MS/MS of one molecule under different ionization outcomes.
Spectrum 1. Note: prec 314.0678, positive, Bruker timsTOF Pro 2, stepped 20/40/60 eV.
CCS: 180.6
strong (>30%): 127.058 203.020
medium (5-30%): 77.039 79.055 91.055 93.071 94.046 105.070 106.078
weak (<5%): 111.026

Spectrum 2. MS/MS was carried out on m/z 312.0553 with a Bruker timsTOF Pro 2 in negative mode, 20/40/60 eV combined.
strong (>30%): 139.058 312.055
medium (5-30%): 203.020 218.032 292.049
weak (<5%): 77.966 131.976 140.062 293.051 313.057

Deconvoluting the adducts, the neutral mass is 313.0605 from 314.0678 as [M+H]+, 313.0626 from 312.0553 as [M-H]-.
Formula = C11H17F2NO3S2
Fragments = from the [M-H]- precursor, 292.049 C11H15FNO3S2-; 218.032 C8H12NO2S2-; 203.020 C8H11O2S2-; 139.058 C8H11S-; 77.966 NO2S-
Smiles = CC(C)(C)c1ccc(S(=O)(=O)NCC(F)(F)CO)s1
